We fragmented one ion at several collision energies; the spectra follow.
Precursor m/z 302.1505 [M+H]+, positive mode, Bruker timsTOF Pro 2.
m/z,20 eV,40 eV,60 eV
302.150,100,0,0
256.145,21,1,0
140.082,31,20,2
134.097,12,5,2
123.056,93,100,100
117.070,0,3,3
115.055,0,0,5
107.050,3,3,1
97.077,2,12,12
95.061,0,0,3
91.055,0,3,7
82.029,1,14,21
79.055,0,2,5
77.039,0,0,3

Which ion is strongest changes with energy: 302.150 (C16H20N3O3+) at the low end, 123.056 (C6H7N2O+) at the high end.
1. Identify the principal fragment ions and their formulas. 256.145 C15H18N3O+; 140.082 C6H10N3O+; 134.097 C9H12N+; 123.056 C6H7N2O+; 97.077 C5H9N2+; 82.029 C4H4NO+
2. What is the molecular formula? C16H19N3O3
3. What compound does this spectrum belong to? 2-[(1,3-dimethyl-1H-pyrazol-4-yl)formamido]-2-phenylbutanoic acid
4. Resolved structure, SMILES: CCC(NC(=O)c1cn(C)nc1C)(C(=O)O)c1ccccc1
